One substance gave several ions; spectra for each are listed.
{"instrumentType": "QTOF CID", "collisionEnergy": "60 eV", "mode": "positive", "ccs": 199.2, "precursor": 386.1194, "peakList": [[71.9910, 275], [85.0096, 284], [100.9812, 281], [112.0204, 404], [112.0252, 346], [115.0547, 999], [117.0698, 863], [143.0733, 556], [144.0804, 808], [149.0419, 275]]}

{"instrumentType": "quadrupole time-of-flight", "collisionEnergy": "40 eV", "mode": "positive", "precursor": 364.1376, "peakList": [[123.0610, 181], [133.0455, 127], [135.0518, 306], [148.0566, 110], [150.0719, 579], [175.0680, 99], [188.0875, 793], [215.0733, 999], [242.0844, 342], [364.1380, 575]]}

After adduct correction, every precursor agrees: 363.1302 from 386.1194 as [M+Na]+; 363.1303 from 364.1376 as [M+H]+.
Q: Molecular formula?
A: C20H15F2N5
Q: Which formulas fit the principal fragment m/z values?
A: from the [M+H]+ precursor, 242.0844 C12H9FN5+; 215.0733 C11H8FN4+; 150.0719 C9H9FN+; 133.0455 C9H6F+; 123.0610 C8H8F+
Q: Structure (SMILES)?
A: Fc1ccccc1-c1nnc2ccc(N3CCc4c(F)cccc4C3)nn12
Q: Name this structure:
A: 5-fluoro-2-[3-(2-fluorophenyl)-[1,2,4]triazolo[4,3-b]pyridazin-6-yl]-1,2,3,4-tetrahydroisoquinoline
